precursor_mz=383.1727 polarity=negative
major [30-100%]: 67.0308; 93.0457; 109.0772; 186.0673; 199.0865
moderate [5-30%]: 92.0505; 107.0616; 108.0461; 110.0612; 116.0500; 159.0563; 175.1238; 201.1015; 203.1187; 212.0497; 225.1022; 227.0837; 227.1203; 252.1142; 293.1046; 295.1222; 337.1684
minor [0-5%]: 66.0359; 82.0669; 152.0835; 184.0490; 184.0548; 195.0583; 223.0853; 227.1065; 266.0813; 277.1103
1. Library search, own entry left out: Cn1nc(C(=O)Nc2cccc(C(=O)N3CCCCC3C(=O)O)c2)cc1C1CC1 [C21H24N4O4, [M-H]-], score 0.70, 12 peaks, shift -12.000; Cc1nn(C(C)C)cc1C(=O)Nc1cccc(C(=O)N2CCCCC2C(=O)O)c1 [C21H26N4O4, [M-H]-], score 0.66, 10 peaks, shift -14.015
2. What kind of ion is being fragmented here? [M-H]-
3. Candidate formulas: C20H24N4O4 (+0.6 ppm), C18H29N2O5P (-3.7 ppm), C14H26F2N4O6 (-5.4 ppm); 83 CHNOPSFCl formulas within 10 ppm
4. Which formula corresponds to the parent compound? C20H24N4O4
5. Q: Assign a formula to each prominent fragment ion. 295.1222 C16H15N4O2-; 199.0865 C12H11N2O-; 186.0673 C10H8N3O-; 159.0563 C9H7N2O-; 109.0772 C6H9N2-; 93.0457 C5H5N2-; 92.0505 C6H6N-; 67.0308 C3H3N2-
6. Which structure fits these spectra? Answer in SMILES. CC(C)n1ccc(C(=O)Nc2cccc(C(=O)N3CCCCC3C(=O)O)c2)n1
7. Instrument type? Bruker timsTOF Pro 2
8. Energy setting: 60 eV
9. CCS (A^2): 197.4
